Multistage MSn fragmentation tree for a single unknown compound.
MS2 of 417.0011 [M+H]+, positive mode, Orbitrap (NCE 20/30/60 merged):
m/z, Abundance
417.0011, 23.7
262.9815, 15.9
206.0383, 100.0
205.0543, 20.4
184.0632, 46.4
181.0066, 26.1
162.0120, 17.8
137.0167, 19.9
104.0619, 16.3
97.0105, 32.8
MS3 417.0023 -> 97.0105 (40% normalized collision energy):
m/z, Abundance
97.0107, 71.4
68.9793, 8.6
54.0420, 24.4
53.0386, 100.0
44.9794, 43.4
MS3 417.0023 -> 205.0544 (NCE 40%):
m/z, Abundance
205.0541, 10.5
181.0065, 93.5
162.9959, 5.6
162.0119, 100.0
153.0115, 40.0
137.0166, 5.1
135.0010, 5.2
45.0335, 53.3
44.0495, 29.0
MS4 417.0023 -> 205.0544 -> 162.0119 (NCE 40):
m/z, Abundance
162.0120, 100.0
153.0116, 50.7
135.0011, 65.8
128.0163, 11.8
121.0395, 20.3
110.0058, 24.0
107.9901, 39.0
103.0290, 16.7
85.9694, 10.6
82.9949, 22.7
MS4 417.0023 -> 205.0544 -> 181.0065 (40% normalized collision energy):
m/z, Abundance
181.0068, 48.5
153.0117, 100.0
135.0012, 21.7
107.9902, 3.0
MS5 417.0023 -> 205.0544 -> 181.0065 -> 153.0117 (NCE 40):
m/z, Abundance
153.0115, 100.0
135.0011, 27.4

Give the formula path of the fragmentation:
C17H14BrN4O2S+ -(C8H5BrO2)-> C9H9N4S+ -(C2H5N)-> C7H4N3S+
Question: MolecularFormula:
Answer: C17H13BrN4O2S
Question: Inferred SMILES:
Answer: O=C1NCCN(C(=O)c2nc3cccnc3s2)C1c1cccc(Br)c1
